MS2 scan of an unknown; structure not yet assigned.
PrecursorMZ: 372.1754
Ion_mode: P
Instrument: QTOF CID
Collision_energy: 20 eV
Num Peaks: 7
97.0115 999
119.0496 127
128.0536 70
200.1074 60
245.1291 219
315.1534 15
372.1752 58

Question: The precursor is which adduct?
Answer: [M+H]+
Question: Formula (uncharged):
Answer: C20H25N3O2S
Question: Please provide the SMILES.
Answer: Cc1ccc(C(=O)N2CCC(NC(=O)N(C)Cc3cccs3)CC2)cc1
